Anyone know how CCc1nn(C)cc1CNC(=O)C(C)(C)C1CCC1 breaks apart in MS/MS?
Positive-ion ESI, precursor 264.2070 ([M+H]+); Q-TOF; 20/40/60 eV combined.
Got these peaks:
BIG PEAKS, 30-100%	264.208 [C15H26N3O+],123.092 [C7H11N2+]
MID-SIZE PEAKS, 5-30%	111.092 [C6H11N2+],95.061 [C5H7N2+]
SMALL PEAKS, 0-5%	97.102 [C7H13+],83.060 [C4H7N2+],82.065 [C5H8N+]
